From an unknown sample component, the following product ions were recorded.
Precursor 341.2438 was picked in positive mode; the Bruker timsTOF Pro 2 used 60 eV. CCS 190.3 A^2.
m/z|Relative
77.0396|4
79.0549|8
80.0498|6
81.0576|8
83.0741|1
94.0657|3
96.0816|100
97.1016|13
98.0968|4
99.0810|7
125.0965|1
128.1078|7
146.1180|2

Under [M+H]+, neutral M equals 341.2438 - 1.0073 = 340.2365 Da.
Searched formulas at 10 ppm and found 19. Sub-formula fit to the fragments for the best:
C18H32N2O4 +0.9 ppm, 100%
C19H28N6 -3.0 ppm, 94%
C16H29FN6O -6.4 ppm, 100%
C18H33ClN4 -8.4 ppm, 94%
C14H28N8O2 +8.8 ppm, 100%
The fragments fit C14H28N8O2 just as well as C18H32N2O4, but the true formula is C18H32N2O4 (+0.9 ppm, RDBE 4).
Can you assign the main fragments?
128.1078 C7H14NO+, loss of C11H19NO3
99.0810 C6H11O+, loss of C12H22N2O3
97.1016 C7H13+, loss of C11H20N2O4
96.0816 C6H10N+, loss of C12H23NO4
81.0576 C5H7N+, loss of C13H26NO4
80.0498 C5H6N+, loss of C13H27NO4
79.0549 C6H7+, loss of C12H26N2O4
Each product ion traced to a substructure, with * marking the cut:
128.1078 *N1CCC(*)(COC)CC1
97.1016 *CC1CCCCC1
Name: 2-cyclohexyl-N-{1-[4-hydroxy-4-(methoxymethyl)piperidin-1-yl]-1-oxopropan-2-yl}acetamide; Formula: C18H32N2O4; SMILES: COCC1(O)CCN(C(=O)C(C)NC(=O)CC2CCCCC2)CC1
